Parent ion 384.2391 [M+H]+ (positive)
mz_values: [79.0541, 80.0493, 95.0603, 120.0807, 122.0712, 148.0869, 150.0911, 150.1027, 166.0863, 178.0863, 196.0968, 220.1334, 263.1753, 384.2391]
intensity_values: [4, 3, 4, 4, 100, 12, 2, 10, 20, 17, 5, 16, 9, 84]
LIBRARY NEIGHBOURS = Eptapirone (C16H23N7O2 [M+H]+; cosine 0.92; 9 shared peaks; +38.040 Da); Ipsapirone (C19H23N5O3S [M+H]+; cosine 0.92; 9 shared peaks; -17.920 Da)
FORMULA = C21H29N5O2
FRAGMENTS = 178.0863 C10H12NO2+; 166.0863 C9H12NO2+; 122.0712 C6H8N3+
RDBE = 10
SMILES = c1ccnc(N2CCN(CCCCN3C(=O)C4C5CCC(C5)C4C3=O)CC2)n1
NAME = Tandospirone
INSTRUMENT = Orbitrap ID-X
COLLISION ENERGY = merged NCE 20/45/60
